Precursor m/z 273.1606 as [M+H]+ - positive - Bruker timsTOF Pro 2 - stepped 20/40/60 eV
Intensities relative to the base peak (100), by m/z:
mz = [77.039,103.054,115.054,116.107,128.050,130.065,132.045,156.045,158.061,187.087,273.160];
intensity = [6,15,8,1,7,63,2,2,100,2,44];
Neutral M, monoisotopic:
272.1525
Determine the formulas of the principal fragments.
158.061 C10H8NO+; 130.065 C9H8N+; 128.050 C9H6N+; 77.039 C6H5+
Assign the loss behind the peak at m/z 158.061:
C6H13NO
What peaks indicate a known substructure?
77.039 = phenyl
So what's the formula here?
C16H20N2O2
rdbe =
8
Substructures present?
phenol; secondary amine; benzene ring; pyridine
Write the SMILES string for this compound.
C(NCCC1CCCO1)c1cc2ccccc2nc1O
Putative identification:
3-({[2-(oxolan-2-yl)ethyl]amino}methyl)quinolin-2-ol
